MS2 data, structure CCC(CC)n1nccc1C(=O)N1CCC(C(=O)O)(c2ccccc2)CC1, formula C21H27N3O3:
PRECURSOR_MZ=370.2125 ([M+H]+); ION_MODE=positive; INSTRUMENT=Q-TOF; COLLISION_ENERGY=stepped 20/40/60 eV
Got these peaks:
95.025 999
300.135 835
124.052 404
254.129 260
143.087 255
370.213 140
128.063 137
160.113 60
206.118 40
127.055 23
115.055 23
112.052 22
Collision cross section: 192.0
